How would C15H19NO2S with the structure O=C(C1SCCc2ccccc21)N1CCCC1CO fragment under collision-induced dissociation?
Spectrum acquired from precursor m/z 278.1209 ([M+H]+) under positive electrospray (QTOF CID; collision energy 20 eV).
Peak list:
"149.042","100"
"278.122","58"
"102.092","36"
"84.081","9"
"115.055","2"
